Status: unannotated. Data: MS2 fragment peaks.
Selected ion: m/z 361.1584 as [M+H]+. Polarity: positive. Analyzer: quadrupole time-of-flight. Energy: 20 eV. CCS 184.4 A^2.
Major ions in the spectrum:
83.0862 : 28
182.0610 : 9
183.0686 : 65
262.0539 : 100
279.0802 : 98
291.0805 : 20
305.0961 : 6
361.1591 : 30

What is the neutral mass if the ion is [M+H]+? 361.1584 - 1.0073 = 360.1511 Da.
Against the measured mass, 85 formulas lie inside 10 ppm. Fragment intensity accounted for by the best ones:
C17H18F2N6O +0.3 ppm, 100%
C19H24N2O3S +1.0 ppm, 100%
C17H26F2N2S2 +1.6 ppm, 100%
C19H22ClFN4 -1.6 ppm, 100%
C11H28N4O5S2 +2.8 ppm, 100%
Explained-intensity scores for C19H24N2O3S and C17H18F2N6O are indistinguishable; the molecular formula is C19H24N2O3S (+1.0 ppm, RDBE 9).
Annotated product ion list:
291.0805 C14H15N2O3S+, loss of C5H10
279.0802 C13H15N2O3S+, loss of C6H10
262.0539 C13H12NO3S+, loss of C6H13N
183.0686 C12H9NO+, loss of C7H16NO2S
83.0862 C6H11+, loss of C13H14N2O3S
Identified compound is {[2-(3-methanesulfonylphenoxy)pyridin-3-yl]methyl}[1-(1-methylcyclopropyl)ethyl]amine; C19H24N2O3S; CC(NCc1cccnc1Oc1cccc(S(C)(=O)=O)c1)C1(C)CC1
